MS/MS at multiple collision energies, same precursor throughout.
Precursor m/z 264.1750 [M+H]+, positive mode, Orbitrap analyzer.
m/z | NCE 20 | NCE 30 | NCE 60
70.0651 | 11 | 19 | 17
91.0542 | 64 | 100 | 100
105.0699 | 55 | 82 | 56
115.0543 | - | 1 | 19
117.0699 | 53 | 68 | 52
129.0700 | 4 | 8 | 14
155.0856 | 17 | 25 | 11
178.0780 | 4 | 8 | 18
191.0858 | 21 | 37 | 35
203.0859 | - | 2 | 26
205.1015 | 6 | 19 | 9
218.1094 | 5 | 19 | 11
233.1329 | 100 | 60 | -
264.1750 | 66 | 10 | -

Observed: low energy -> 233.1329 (C18H17+) base peak; high energy -> 91.0542 (C7H7+) base peak.
1. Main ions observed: 233.1329 C18H17+, 218.1094 C17H14+, 205.1015 C16H13+, 203.0859 C16H11+, 191.0858 C15H11+, 178.0780 C14H10+, 155.0856 C12H11+, 129.0700 C10H9+
2. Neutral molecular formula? C19H21N
3. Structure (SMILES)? CNCCC=C1c2ccccc2CCc2ccccc21
4. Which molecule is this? nortriptyline
